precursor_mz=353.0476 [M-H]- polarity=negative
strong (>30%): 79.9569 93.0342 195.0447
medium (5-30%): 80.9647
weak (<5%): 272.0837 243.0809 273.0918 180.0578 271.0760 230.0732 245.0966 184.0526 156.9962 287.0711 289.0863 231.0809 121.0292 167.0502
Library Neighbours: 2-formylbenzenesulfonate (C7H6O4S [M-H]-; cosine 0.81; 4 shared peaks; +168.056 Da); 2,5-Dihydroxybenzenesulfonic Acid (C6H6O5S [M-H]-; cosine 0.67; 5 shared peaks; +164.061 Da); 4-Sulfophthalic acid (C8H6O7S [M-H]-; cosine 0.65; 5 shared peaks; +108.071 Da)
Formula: C19H14O5S
Precursor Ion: C19H13O5S-
Fragments: 273.0918 C19H13O2-, 272.0837 C19H12O2-, 243.0809 C18H11O-, 195.0447 C13H7O2-, 180.0578 C13H8O-, 93.0342 C6H5O-, 80.9647 HO3S-, 79.9569 O3S-
Neutral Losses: O3S (sulfur trioxide) to 273.0918
Smiles: O=C1C=CC(=C(c2ccc(O)cc2)c2ccccc2S(=O)(=O)O)C=C1
Instrument: Orbitrap ID-X
Collision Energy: 60% (normalized)
